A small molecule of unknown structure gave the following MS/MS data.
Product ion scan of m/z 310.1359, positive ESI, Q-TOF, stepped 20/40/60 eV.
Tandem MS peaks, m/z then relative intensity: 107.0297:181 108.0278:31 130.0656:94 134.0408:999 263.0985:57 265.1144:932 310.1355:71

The [M+H]+ assignment implies a neutral mass of 310.1359 - 1.0073 = 309.1286 Da.
Formula: C18H16FN3O, +2.9 ppm, RDBE 12 (one of 33 candidates at 10 ppm).
The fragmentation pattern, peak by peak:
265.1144 C17H14FN2+, loss of formamide (or NH3 + CO) (CH3NO)
263.0985 C17H12FN2+, loss of CH5NO
134.0408 C8H5FN+, loss of C10H12N2O
130.0656 C9H8N+, loss of C9H9FN2O
107.0297 C7H4F+, loss of C11H13N3O
Putative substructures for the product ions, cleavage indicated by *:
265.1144 *C1Cc2ccccc2CN1Cc1cc(C#N)ccc1F
263.0985 *C1Cc2ccccc2CN1Cc1cc(C#N)ccc1F
134.0408 *Cc1cc(C#N)ccc1F
130.0656 *C1Cc2ccccc2CN1*
The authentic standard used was (3S)-2-[(5-cyano-2-fluorophenyl)methyl]-1,2,3,4-tetrahydroisoquinoline-3-carboxamide, C18H16FN3O, SMILES N#Cc1ccc(F)c(CN2Cc3ccccc3CC2C(N)=O)c1.
